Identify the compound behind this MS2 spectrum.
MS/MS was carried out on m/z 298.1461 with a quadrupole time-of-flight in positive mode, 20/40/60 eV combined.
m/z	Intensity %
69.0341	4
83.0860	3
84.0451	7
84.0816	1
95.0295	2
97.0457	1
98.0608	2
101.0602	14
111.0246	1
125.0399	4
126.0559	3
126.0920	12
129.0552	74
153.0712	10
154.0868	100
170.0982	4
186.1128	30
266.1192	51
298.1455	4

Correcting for [M+H]+, the parent compound comes out at 298.1461 - 1.0073 = 297.1388 Da.
Considering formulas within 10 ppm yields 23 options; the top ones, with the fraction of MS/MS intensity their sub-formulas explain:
C15H23NO3S -3.5 ppm, 72%
C15H20FNO4 +4.0 ppm, 95%
C9H21FN5O3P +7.5 ppm, 75%
C18H19NO3 +7.8 ppm, 72%
C15H20FNO4 was retained as the molecular formula: +4.0 ppm, RDBE 6, best fragment agreement.
Main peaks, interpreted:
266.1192 C14H17FNO3+, loss of methanol (CH4O)
186.1128 C9H16NO3+, loss of C6H5FO
154.0868 C8H12NO2+, loss of C7H9FO2
129.0552 C6H9O3+, loss of C9H12FNO
101.0602 C5H9O2+, loss of C10H12FNO2
Substructure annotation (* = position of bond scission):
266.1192 *C(=O)C(C)CC(=O)NCC(C)Oc1ccc(F)cc1
186.1128 *C(C)CNC(=O)CC(C)C(=O)OC
154.0868 *C(=O)C(C)CC(=O)NCC(*)C
129.0552 *C(=O)CC(C)C(=O)OC
Solution: methyl 3-{[2-(4-fluorophenoxy)propyl]carbamoyl}-2-methylpropanoate (C15H20FNO4), SMILES COC(=O)C(C)CC(=O)NCC(C)Oc1ccc(F)cc1.
